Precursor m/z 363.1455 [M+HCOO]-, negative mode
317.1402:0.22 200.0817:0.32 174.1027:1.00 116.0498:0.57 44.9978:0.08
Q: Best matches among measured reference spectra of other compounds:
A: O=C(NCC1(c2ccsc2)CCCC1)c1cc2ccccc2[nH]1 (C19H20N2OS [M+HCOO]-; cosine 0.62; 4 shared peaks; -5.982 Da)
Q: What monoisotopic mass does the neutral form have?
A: 318.1481
Q: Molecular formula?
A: C19H18N4O
Q: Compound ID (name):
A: EiM08-38465
Q: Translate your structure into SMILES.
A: CC(C)c1nc2ccc(NC(=O)c3cccc4[nH]ccc34)cc2[nH]1
Q: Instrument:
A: Orbitrap ID-X
Q: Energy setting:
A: NCE 60
